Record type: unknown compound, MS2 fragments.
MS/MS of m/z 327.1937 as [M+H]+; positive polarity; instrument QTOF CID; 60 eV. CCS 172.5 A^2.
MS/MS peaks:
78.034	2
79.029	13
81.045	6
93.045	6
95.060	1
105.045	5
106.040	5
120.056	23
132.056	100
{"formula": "C17H22N6O", "smiles": "c1cn2c(CNC3CCOC3c3ccnn3C(C)C)cnc2cn1"}
